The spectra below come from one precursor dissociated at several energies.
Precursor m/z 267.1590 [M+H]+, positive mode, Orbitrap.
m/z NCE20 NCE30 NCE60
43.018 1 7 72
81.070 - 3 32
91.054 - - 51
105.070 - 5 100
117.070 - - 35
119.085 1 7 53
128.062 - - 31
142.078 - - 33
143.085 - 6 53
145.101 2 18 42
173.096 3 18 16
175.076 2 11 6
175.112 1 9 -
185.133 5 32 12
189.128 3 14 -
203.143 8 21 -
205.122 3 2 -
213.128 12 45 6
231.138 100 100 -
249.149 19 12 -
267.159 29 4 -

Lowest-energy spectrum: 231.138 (C15H19O2+) on top. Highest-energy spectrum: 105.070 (C8H9+) on top.
1. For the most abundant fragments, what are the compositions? 249.149 C15H21O3+; 231.138 C15H19O2+; 213.128 C15H17O+; 203.143 C14H19O+; 189.128 C13H17O+; 185.133 C14H17+; 175.076 C11H11O2+; 173.096 C12H13O+
2. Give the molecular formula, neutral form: C15H22O4
3. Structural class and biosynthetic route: Terpenoids; Sesquiterpenoids; Guaiane sesquiterpenoids
4. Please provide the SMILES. CC1=C2CC3C(CCC3(C)O)C(C)(O)CC2OC1=O
5. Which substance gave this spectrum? Zedoalactone c
6. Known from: Curcuma zedoaria, Curcuma phaeocaulis, Curcuma aeruginosa
